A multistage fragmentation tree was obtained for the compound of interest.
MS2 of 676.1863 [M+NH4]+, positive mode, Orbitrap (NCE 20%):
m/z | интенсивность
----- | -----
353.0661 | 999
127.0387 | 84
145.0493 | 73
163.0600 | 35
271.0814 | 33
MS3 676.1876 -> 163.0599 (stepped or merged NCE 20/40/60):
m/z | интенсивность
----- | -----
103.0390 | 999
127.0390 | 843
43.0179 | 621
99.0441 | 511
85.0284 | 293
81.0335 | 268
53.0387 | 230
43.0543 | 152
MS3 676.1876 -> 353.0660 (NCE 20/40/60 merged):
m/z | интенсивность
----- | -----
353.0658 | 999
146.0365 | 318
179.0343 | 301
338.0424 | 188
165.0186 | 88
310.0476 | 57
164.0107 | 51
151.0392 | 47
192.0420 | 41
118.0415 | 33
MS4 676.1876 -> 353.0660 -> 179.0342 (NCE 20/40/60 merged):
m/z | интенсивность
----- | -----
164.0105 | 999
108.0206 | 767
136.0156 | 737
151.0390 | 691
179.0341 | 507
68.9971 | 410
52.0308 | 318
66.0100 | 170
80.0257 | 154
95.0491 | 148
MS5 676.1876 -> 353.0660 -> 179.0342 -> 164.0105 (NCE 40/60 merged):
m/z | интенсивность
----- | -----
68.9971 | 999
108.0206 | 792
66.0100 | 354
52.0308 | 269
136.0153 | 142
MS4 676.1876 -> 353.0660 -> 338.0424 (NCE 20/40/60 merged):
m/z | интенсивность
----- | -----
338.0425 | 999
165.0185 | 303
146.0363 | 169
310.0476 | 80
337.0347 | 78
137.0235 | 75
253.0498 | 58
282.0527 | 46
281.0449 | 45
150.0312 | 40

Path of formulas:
C31H34NO16+ -(C25H23NO11)-> C6H11O5+
C31H34NO16+ -(C12H21NO9)-> C19H13O7+ -(C10H6O3)-> C9H7O4+ -(CH3)-> C8H4O4+
C31H34NO16+ -(C12H21NO9)-> C19H13O7+ -(CH3)-> C18H10O7+
1. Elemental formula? C31H30O16
2. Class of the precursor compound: Phenylpropanoids and polyketides > Coumarins and derivatives > Coumarin glycosides
3. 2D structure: COc1cc2cc(Oc3ccc4ccc(=O)oc4c3)c(=O)oc2cc1OC1OC(COC(=O)CC(C)(O)CC(=O)O)C(O)C(O)C1O
4. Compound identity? HY-N8128
